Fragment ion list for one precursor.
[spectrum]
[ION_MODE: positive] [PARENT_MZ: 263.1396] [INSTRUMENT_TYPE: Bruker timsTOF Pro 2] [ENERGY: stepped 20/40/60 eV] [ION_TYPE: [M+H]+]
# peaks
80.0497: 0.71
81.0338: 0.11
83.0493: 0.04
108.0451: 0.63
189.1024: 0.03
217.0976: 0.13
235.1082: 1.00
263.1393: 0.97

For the [M+H]+ case the neutral comes to 263.1396 - 1.0073 = 262.1323 Da.
Tolerance 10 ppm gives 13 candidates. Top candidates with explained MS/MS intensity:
C7H18N8OS -0.4 ppm, 99%
C14H18N2O3 +2.2 ppm, 100%
C9H19ClN6O +5.5 ppm, 100%
Parsimony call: C14H18N2O3 (+2.2 ppm, RDBE 7) beats C9H19ClN6O, which covers the fragments equally but needs more heteroatom kinds.
Product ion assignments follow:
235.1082 C12H15N2O3+, loss of ethylene (C2H4)
217.0976 C12H13N2O2+, loss of ethanol (C2H6O)
189.1024 C11H13N2O+, loss of C3H6O2
108.0451 C6H6NO+, loss of C8H13NO2
83.0493 C5H7O+, loss of C9H12N2O2
81.0338 C5H5O+, loss of C9H14N2O2
80.0497 C5H6N+, loss of C9H13NO3
Possible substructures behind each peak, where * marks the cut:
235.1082 *Oc1cccc(CN2C(=O)C(C)C(C)C2=O)n1
217.0976 *c1cccc(CN2C(=O)C(C)C(C)C2=O)n1
80.0497 *c1cccc(*)n1
Compound: CCOc1cccc(CN2C(=O)C(C)C(C)C2=O)n1; Formula: C14H18N2O3
